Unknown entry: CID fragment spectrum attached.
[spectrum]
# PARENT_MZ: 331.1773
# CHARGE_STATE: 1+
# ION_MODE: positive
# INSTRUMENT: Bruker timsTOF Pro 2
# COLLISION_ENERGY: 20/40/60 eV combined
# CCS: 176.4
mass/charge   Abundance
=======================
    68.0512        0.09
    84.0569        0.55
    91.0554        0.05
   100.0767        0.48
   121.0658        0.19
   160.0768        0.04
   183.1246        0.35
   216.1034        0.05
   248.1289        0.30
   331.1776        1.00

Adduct [M+H]+ -> M = 331.1773 - 1.0073 = 330.1700 Da
Tolerance 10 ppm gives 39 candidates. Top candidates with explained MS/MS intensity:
C10H22N10OS +0.4 ppm, 100%
C14H23FN4O4 -0.9 ppm, 100%
C17H22N4O3 +2.5 ppm, 100%
Coverage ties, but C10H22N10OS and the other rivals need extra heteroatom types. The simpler C17H22N4O3 is right (+2.5 ppm; RDBE 9).
Which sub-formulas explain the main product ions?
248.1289 C14H18NO3+, loss of C3H5N3
216.1034 C13H14NO2+, loss of C4H9N3O
183.1246 C8H15N4O+, loss of C9H8O2
160.0768 C10H10NO+, loss of C7H13N3O2
121.0658 C8H9O+, loss of C9H14N4O2
100.0767 C5H10NO+, loss of C12H13N3O2
91.0554 C7H7+, loss of C10H16N4O3; benzyl/tropylium
84.0569 C3H6N3+, loss of C14H17NO3
68.0512 C4H6N+, loss of C13H17N3O3
Output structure COc1cccc(CC(=O)N2CC(OC)CC2c2nncn2C)c1, formula C17H22N4O3.
